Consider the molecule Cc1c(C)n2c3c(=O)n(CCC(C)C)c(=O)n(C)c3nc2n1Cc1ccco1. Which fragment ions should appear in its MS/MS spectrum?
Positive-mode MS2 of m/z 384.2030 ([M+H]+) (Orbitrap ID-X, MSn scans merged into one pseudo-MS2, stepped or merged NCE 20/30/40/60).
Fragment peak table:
strong (>30%): 81.0331 [C5H5O+] 384.2025 [C20H26N5O3+]
medium (5-30%): 53.0383 [C4H5+] 91.0541 189.0769 302.1611 [C15H20N5O2+] 314.1246 [C15H16N5O3+]
weak (<5%): 119.0488 120.0555 161.0820 233.0908 303.1688
